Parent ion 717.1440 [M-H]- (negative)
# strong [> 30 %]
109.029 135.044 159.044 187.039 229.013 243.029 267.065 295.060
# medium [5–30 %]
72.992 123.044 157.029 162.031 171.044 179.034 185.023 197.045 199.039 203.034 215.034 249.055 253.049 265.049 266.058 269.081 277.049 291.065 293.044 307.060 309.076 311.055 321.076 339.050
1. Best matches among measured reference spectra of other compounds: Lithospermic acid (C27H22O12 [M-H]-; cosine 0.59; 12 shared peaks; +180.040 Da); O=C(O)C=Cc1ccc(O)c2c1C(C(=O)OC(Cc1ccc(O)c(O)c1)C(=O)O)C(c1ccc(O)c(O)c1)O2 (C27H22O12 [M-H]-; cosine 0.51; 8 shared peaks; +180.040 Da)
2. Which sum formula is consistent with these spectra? C36H30O16
3. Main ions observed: 267.065 C16H11O4-; 243.029 C13H7O5-; 229.013 C12H5O5-; 135.044 C8H7O2-; 109.029 C6H5O2-
4. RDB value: 22
5. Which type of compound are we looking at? Aryltetralin lignans
6. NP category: Shikimates and Phenylpropanoids > Lignans
7. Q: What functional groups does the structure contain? carboxylic acid; ester; phenol; benzene ring
8. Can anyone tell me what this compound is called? Rabdosiin
9. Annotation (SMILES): O=C(OC(Cc1ccc(O)c(O)c1)C(=O)O)C1=Cc2cc(O)c(O)cc2C(c2ccc(O)c(O)c2)C1C(=O)OC(Cc1ccc(O)c(O)c1)C(=O)O
10. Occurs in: Arnebia euchroma, Salvia yunnanensis and others
11. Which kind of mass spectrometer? Orbitrap ID-X
12. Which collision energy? NCE 60%
